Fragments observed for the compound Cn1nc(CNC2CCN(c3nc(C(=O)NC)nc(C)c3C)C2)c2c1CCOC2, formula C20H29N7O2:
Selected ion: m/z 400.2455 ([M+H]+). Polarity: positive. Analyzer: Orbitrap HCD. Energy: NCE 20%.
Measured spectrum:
400.2449 (1.00) [C20H30N7O2+] 151.0865 (0.26) [C8H11N2O+] 153.1021 (0.25) [C8H13N2O+] 147.0915 (0.10) [C9H11N2+] 231.1240 (0.08) [C12H15N4O+] 248.1502 (0.06) [C12H18N5O+] 220.1444 (0.06) [C12H18N3O+] 176.0374 (0.05)
